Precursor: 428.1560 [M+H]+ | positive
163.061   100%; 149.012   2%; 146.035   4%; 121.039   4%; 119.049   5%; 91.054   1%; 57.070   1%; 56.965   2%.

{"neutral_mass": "427.1492", "formula": "C20H21N5O6", "class": "Amino acids, peptides, and analogues", "smiles": "Nc1nc(=O)c2c(CCc3ccc(C(=O)NC(CCC(=O)O)C(=O)O)cc3)c[nH]c2[nH]1", "instrument": "Orbitrap ID-X", "collision_energy": "NCE 60%"}
